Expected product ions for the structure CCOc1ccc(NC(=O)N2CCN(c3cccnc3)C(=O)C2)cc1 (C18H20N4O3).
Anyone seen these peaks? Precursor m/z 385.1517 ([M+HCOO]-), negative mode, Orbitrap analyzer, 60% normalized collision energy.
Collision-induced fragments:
41.9980, int 5 "CNO-"
44.9977, int 11
82.0292, int 55 "C4H4NO-"
93.0452, int 96 "C5H5N2-"
106.0292, int 3 "C6H4NO-"
119.0242, int 3 "C6H3N2O-"
134.0240, int 100 "C7H4NO2-"
159.0555, int 3 "C9H7N2O-"
176.0820, int 52 "C9H10N3O-"
190.0374, int 5 "C9H6N2O3-"
190.0739, int 3
219.0761, int 3 "C11H11N2O3-"
